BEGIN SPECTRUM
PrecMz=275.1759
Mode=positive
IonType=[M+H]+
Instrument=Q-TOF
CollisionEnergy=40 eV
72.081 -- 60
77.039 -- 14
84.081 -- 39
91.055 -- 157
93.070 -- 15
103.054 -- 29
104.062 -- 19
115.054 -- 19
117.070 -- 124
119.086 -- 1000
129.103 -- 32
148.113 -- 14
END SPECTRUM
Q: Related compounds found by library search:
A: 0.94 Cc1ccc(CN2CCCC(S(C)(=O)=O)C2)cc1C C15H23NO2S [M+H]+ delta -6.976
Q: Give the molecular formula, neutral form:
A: C16H22N2O2
Q: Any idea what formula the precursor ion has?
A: C16H23N2O2+
Q: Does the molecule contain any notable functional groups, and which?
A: amide, lactam, benzene ring, piperazine
Q: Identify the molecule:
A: 5,5-dimethyl-4-[2-(2-methylphenyl)propanoyl]piperazin-2-one
Q: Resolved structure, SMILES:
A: Cc1ccccc1C(C)C(=O)N1CC(=O)NCC1(C)C
